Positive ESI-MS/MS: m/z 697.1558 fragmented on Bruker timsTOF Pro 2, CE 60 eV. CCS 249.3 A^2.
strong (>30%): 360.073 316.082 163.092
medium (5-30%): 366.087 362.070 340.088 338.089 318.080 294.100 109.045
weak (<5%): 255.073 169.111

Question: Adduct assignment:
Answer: [2M+Na]+
Question: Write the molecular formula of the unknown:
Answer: C15H16ClN3O4
Question: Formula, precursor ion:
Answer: C30H32Cl2N6NaO8+
Question: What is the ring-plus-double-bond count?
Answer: 9
Question: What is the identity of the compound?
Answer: 3-{2-[3-(4-chlorophenoxy)pyrrolidin-1-yl]-2-oxoethyl}-5-methyl-2,3-dihydro-1,3,4-oxadiazol-2-one
Question: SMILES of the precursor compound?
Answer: Cc1nn(CC(=O)N2CCC(Oc3ccc(Cl)cc3)C2)c(=O)o1
